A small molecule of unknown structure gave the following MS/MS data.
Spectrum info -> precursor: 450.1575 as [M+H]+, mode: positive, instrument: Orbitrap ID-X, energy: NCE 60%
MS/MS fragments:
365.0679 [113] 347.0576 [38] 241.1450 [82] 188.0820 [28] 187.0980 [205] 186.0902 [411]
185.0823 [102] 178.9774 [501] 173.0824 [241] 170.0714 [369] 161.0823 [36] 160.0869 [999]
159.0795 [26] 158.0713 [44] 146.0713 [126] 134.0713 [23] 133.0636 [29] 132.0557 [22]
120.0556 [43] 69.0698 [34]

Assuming [M+H]+, what neutral mass results? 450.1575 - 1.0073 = 449.1502 Da.
Accurate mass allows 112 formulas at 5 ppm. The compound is C21H22F3N5OS (+1.1 ppm, 12 rings plus double bonds).
Candidate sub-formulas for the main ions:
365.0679 C16H12F3N4OS+, loss of C5H11N
187.0980 C10H11N4+, loss of C11H12F3NOS
178.9774 C6H2F3OS+, loss of C15H21N5
173.0824 C9H9N4+, loss of C12H14F3NOS
170.0714 C10H8N3+, loss of C11H15F3N2OS
160.0869 C9H10N3+, loss of C12H13F3N2OS
146.0713 C8H8N3+, loss of C13H15F3N2OS
Substructure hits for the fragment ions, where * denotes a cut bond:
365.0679 *C1=Nc2ncccc2NC12CCN(C(=O)c1ccc(C(F)(F)F)s1)C2
187.0980 *C1=Nc2ncccc2NC12CCN(*)C2
178.9774 *C(=O)c1ccc(C(F)(F)F)s1
We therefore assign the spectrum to n1cccc2c1N=C(NC1CCCC1)C1(CCN(C(=O)c3ccc(C(F)(F)F)s3)C1)N2, a compound of formula C21H22F3N5OS.
